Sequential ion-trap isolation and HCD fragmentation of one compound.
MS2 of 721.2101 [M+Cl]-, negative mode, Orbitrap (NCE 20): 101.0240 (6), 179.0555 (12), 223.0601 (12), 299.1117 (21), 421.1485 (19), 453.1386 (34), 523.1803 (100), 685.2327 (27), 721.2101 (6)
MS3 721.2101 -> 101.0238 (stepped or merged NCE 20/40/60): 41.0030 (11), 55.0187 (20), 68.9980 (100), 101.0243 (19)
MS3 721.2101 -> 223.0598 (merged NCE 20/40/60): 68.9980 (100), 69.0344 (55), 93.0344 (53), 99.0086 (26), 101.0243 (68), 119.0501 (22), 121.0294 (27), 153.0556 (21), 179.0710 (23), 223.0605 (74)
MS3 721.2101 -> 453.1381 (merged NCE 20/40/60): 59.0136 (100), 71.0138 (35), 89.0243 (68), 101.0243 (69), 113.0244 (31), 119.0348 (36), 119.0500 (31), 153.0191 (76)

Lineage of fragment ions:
C31H42ClO17- -(C27H37ClO14)-> C4H5O3-
C31H42ClO17- -(C20H31ClO12)-> C11H11O5-
FORMULA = C31H42O17
NP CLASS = Terpenoids; Monoterpenoids
NAME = Nuezhenide
SMILES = CC=C1C(OC2OC(CO)C(O)C(O)C2O)OC=C(C(=O)OC)C1CC(=O)OCC1OC(OCCc2ccc(O)cc2)C(O)C(O)C1O
